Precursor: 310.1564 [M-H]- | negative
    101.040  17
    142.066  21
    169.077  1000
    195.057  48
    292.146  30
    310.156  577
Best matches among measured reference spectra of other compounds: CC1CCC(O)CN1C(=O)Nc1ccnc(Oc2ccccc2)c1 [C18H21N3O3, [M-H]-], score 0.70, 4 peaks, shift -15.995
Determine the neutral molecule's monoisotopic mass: 311.1634
Which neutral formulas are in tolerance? C18H21N3O2 (+1.0 ppm), C11H18FN9O (+5.9 ppm), C11H26N3O5P (+8.6 ppm); 26 CHNOPSFCl formulas within 10 ppm
What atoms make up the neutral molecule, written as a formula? C18H21N3O2
What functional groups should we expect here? alcohol; urea; benzene ring; pyridine; pyrrolidine
What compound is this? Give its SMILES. O=C(Nc1ccnc(-c2ccccc2)c1)N1CCCC1CCO
MS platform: Bruker timsTOF Pro 2
CE: stepped 20/40/60 eV
Collision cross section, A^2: 181.0
